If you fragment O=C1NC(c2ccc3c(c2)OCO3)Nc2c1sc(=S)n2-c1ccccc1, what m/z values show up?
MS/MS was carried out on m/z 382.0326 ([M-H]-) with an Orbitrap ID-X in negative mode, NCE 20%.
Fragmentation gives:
Abundant: m/z 382.032 [C18H12N3O3S2-], 204.012, 41.998 [CNO-]
Less abundant: m/z 306.088
